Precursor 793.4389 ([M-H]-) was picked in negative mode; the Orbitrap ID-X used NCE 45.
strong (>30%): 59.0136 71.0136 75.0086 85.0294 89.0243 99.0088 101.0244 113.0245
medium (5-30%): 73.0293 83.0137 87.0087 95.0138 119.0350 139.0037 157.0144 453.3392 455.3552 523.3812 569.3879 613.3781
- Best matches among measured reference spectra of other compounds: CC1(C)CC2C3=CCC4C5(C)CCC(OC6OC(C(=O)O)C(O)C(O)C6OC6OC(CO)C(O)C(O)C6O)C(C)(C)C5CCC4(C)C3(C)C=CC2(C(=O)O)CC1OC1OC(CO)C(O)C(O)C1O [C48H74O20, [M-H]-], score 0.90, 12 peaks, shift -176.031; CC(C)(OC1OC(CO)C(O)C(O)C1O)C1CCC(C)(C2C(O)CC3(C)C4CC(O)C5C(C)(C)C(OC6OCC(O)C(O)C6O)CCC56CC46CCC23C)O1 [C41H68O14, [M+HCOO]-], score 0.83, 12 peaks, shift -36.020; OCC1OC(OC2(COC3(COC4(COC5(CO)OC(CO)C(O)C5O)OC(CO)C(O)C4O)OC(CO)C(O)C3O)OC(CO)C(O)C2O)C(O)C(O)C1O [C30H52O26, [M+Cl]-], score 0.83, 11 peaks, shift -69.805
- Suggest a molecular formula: C42H66O14
- Annotate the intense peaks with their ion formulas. 113.0245 C5H5O3-; 101.0244 C4H5O3-; 99.0088 C4H3O3-; 71.0136 C3H3O2-; 59.0136 C2H3O2-
- Identify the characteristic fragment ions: 113.0245 = hexuronic-acid or hexose ring fragment; 59.0136 = acetate or sugar cross-ring ion
- RDB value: 10
- How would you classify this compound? Lipids and lipid-like molecules > Prenol lipids
- Structure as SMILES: CC1(C)CCC2(C(=O)O)CCC3(C)C(=CCC4C5(C)CCC(OC6OC(C(=O)O)C(O)C(O)C6OC6OC(CO)C(O)C(O)C6O)C(C)(C)C5CCC43C)C2C1
- Which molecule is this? Zingibroside R1
- Organisms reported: Hedera taurica, Panax japonicus
